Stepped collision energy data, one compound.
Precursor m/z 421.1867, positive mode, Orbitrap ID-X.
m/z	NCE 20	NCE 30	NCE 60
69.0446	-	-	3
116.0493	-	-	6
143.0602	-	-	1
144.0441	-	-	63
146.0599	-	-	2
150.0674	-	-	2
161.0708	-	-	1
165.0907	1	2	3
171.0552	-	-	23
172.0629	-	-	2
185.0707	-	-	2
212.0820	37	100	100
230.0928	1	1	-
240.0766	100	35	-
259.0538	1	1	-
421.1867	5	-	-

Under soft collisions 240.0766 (C13H10N3O2+) leads; under hard collisions 212.0820 (C12H10N3O+) leads.
1. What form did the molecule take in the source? [M+H]+
2. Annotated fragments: 240.0766 C13H10N3O2+, 212.0820 C12H10N3O+, 171.0552 C10H7N2O+, 144.0441 C9H6NO+
3. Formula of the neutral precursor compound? C23H24N4O4
4. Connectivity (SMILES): COc1ccc(CCNC(=O)Cn2c(-c3nnc(C)o3)cc3ccccc32)cc1OC
